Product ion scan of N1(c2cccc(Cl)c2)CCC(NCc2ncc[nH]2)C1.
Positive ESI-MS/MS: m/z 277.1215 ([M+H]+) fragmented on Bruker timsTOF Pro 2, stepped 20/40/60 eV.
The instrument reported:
Large (over 30%): [69.045 [C3H5N2+]; 81.045 [C4H5N2+]; 111.000 [C6H4Cl+]; 180.056; 197.085 [C10H14ClN2+]; 277.122 [C14H18ClN4+]]
CCS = 161.5
